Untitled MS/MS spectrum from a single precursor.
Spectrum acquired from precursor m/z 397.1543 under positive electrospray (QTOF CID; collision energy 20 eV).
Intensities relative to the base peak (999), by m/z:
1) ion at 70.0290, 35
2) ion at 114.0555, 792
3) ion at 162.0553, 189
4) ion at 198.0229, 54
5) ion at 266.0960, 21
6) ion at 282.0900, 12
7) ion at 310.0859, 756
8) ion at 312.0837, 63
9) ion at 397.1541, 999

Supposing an [M+H]+ ion, M works out to 397.1543 - 1.0073 = 396.1470 Da.
A 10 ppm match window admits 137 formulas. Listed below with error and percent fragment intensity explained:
C15H18F2N8O3 +0.1 ppm, 96%
C17H24N4O5S +0.7 ppm, 97%
C25H20N2O3 -0.9 ppm, 97%
C19H21N6O2P +1.7 ppm, 97%
C20H20F4N2O2 +2.4 ppm, 96%
The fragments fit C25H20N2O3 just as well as C17H24N4O5S, but the true formula is C17H24N4O5S (+0.7 ppm, RDBE 8).
Product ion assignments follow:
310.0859 C13H16N3O4S+, loss of morpholine (C4H9NO)
198.0229 C8H8NO3S+, loss of C9H17N3O2
114.0555 C5H8NO2+, loss of C12H17N3O3S
70.0290 C3H4NO+, loss of C14H21N3O4S
Substructure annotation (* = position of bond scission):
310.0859 *C(=O)N1CCN(S(=O)(=O)c2ccc(NC(C)=O)cc2)CC1
198.0229 *S(=O)(=O)c1ccc(NC(C)=O)cc1
114.0555 *C(=O)N1CCOCC1
Annotation: CC(=O)Nc1ccc(S(=O)(=O)N2CCN(C(=O)N3CCOCC3)CC2)cc1, C17H24N4O5S
A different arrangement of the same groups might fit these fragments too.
